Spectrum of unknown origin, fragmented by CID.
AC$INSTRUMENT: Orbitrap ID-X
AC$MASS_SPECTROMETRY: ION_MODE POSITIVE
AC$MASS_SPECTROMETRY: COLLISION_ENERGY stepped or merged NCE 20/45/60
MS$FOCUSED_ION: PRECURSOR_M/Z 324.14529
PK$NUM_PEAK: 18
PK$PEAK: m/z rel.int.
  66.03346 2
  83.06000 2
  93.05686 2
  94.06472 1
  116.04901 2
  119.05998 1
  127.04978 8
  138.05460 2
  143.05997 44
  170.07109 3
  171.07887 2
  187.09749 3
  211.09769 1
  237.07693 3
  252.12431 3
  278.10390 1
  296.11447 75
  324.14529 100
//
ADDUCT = [M+H]+
PRECURSOR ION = C17H18N5O2+
FRAGMENTS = 296.11447 C15H14N5O2+, 127.04978 C5H7N2O2+
FORMULA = C17H17N5O2
RDBE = 12
SMILES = CCOC(=O)c1cnn(-c2cc(Nc3ccccc3)ncn2)c1C
NAME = ethyl 1-(6-anilino-4-pyrimidinyl)-5-methyl-1H-pyrazole-4-carboxylate
